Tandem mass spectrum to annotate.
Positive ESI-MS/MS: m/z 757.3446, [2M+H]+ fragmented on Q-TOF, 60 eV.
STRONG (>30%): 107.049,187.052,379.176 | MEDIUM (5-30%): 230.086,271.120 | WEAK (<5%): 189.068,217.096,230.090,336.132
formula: C21H22N4O3
groups: amide, phenol, tertiary amine, benzene ring, piperazine
smiles: Cc1nnc(-c2cccc(C(=O)N3CCN(Cc4cccc(O)c4)CC3)c2)o1
name: 3-({4-[3-(5-methyl-1,3,4-oxadiazol-2-yl)benzoyl]piperazin-1-yl}methyl)phenol
